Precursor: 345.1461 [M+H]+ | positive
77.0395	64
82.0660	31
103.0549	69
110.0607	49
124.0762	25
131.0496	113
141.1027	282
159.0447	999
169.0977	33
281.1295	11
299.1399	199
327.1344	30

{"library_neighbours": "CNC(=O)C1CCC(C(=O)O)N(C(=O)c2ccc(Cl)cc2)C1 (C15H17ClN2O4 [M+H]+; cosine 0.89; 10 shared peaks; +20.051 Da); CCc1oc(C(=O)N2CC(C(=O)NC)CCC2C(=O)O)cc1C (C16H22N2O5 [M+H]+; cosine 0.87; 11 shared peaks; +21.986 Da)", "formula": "C18H20N2O5", "diagnostic_ions": "77.0395 = phenyl", "smiles": "CNC(=O)C1CCC(C(=O)O)N(C(=O)c2coc3c(C)cccc23)C1", "instrument": "Bruker timsTOF Pro 2", "collision_energy": "stepped 20/40/60 eV"}
